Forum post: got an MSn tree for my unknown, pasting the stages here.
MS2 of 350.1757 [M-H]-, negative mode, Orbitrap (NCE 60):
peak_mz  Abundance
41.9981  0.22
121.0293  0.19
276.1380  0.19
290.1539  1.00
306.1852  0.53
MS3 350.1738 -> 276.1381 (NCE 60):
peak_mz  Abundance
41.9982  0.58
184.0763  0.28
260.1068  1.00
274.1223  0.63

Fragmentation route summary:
C22H24NO3- -(C3H6O2)-> C19H18NO-
Composition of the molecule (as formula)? C22H25NO3. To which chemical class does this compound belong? Benzenoids / Tetralins. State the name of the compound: Tamibarotene. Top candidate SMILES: CC1(C)CCC(C)(C)c2cc(NC(=O)c3ccc(C(=O)O)cc3)ccc21.
